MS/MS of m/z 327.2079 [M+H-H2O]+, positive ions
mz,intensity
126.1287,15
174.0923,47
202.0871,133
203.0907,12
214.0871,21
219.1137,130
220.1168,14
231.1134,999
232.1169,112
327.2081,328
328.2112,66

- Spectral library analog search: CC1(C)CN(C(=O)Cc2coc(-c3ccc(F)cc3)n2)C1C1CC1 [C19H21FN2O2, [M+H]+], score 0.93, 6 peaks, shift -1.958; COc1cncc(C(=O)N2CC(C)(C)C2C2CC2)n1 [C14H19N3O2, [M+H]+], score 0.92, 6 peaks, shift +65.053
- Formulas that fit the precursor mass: C20H28N2O3 (+3.5 ppm), C20H28F4 (-4.4 ppm), C17H32ClF3O (+5.3 ppm); 26 CHNOPSFCl formulas within 10 ppm
- What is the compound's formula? C20H28N2O3
- What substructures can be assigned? amide; lactam; alcohol; benzene ring
- Structure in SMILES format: CC1(C)CCCC1(O)CNC(=O)Cc1cccc(N2CCCC2=O)c1
- Assigned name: N-[(1-hydroxy-2,2-dimethylcyclopentyl)methyl]-2-[3-(2-oxopyrrolidin-1-yl)phenyl]acetamide
- MS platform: Bruker timsTOF Pro 2
- CE: 20 eV
- Collision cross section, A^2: 179.1
